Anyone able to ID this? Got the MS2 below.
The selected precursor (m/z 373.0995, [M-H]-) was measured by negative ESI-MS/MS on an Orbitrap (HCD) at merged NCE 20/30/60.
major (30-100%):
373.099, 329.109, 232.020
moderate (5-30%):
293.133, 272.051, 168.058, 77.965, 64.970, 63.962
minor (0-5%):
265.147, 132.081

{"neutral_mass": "374.1067", "formula": "C16H23ClN2O4S", "smiles": "CC(C)c1ccc(Cl)c(S(=O)(=O)NC2CCN(CC(=O)O)CC2)c1"}
